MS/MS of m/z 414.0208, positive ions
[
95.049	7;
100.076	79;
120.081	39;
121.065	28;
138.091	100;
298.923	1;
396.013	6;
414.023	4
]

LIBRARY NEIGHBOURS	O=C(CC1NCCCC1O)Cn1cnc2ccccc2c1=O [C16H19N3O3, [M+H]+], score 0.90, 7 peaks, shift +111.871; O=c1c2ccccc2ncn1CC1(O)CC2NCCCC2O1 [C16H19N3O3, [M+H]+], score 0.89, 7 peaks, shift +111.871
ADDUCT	[M+H]+
FORMULA	C16H17BrClN3O3
CLASS	Benzodiazines
NP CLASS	Alkaloids; Anthranilic acid alkaloids
GROUPS	ketone; alcohol; secondary amine; benzene ring; piperidine; pyrimidine; aryl chloride
SMILES	O=C(CC1NCCCC1O)Cn1cnc2cc(Br)c(Cl)cc2c1=O
NAME	Halofuginone
INSTRUMENT	Orbitrap ID-X
COLLISION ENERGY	NCE 20
